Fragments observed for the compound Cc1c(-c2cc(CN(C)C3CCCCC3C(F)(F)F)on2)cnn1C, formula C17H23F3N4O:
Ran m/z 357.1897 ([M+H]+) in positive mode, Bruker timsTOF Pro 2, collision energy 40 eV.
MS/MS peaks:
109.0452:26 111.0612:87 121.0769:26 122.0724:28 131.0674:204 136.0874:26 148.0880:54 149.0743:21 151.0740:27 176.0830:83 194.1161:999 206.1176:33 207.1249:30
CCS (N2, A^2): 185.0
